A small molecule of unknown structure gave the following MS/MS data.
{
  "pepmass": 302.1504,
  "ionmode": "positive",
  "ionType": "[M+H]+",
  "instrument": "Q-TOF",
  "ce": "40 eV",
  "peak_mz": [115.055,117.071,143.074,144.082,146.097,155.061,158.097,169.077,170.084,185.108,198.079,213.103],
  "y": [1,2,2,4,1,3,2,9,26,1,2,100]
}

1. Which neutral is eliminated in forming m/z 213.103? C3H7NO2
2. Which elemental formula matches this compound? C16H19N3O3
3. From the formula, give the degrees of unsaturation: 9
4. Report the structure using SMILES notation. Cc1cc(C)cc(-n2nc(C(=O)OC(C)C(N)=O)cc2C)c1
